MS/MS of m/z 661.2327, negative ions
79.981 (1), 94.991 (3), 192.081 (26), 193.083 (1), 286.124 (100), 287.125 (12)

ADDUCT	[2M-H]-
FORMULA	C13H21N3O5S
SMILES	NS(=O)(=O)NCC1CCCN(C(=O)C2(C(=O)O)CC=CC2)C1
INSTRUMENT	Bruker timsTOF Pro 2
COLLISION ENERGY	60 eV
CCS	248.6
